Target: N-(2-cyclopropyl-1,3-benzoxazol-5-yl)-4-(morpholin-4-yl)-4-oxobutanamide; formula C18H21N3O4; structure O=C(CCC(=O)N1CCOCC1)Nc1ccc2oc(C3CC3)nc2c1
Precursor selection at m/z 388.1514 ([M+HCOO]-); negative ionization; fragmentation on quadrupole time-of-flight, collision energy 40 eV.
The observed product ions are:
mz | norm. int.
146.0605 | 2
173.0721 | 10
227.0818 | 57
229.0958 | 3
255.0769 | 100
342.1452 | 14
Collision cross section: 200.8
